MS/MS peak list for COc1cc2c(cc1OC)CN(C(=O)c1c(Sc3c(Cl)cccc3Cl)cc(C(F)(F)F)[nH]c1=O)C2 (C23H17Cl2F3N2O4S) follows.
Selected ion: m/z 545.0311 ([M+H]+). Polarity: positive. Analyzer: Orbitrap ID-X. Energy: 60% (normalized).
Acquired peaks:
317.935[1000] 180.102[800] 153.091[578] 138.068[551] 151.075[322] 290.925[301] 295.934[153] 363.941[98] 302.973[86] 178.086[57]
